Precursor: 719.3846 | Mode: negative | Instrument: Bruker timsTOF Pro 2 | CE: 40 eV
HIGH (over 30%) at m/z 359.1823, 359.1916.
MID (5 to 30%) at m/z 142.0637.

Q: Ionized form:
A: [2M-H]-
Q: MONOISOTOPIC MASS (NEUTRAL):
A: 360.1950
Q: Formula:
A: C22H24N4O
Q: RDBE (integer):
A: 13
